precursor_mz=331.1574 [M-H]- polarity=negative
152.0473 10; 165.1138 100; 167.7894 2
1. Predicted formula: C17H21FN4O2
2. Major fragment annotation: 165.1138 C8H13N4-
3. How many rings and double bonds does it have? 9
4. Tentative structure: COc1ccc(F)cc1CC(=O)N1CCCCC1c1n[nH]c(C)n1
5. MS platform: Bruker timsTOF Pro 2
6. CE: 40 eV
7. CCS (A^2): 186.1
